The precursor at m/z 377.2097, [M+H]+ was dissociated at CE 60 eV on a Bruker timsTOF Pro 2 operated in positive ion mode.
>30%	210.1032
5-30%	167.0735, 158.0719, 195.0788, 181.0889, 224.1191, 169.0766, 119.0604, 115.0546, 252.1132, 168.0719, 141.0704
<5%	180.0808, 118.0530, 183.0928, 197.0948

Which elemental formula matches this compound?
C21H24N6O
Identify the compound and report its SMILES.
Cc1nc2c3ccccc3nn2c(C)c1CCC(=O)NC(C)Cn1cccn1
